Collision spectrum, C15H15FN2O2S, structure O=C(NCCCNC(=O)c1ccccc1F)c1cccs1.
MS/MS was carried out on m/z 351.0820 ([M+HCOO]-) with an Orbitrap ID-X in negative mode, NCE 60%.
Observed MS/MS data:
strong (>30%): 41.998 [CNO-] 44.998 82.995 [C4H3S-]
medium (5-30%): 81.045 [C4H5N2-] 95.030 [C6H4F-]
